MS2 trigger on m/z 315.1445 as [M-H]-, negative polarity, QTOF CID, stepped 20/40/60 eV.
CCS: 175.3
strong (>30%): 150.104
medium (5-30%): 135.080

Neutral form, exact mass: 316.1511
Formula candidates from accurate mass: C9H17FN10O2 (-0.7 ppm), C14H19F3N4O (+2.2 ppm), C12H16N10O (+2.9 ppm), C16H25FO3S (+2.9 ppm), C14H22F2N4S (-4.9 ppm); 38 CHNOPSFCl formulas within 10 ppm
Formula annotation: C14H19F3N4O
Precursor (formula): C14H18F3N4O-
Structure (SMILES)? Cc1ccc(NC(=O)NC2(C(F)(F)F)CCC2)c(N(C)C)n1
